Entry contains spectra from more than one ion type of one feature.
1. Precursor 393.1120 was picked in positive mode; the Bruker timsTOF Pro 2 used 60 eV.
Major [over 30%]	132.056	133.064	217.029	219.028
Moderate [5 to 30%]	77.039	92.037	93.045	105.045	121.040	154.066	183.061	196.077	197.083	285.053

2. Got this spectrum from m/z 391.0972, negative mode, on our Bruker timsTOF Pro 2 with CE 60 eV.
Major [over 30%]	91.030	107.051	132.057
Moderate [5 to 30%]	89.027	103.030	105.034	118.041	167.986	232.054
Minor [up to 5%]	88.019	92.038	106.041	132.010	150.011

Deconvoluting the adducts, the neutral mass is 392.1047 from 393.1120 as [M+H]+, 392.1045 from 391.0972 as [M-H]-.
Assigned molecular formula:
C21H17ClN4O2
Note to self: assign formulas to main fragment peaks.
from the [M-H]- precursor, 232.054 C13H11ClNO-, 167.986 C7H3ClNO2-, 132.057 C7H6N3-, 118.041 C6H4N3-, 107.051 C7H7O-
Annotation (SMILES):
Cc1ccc(Oc2ccc(Cl)cc2NC(=O)c2ccc3nnc(C)n3c2)cc1
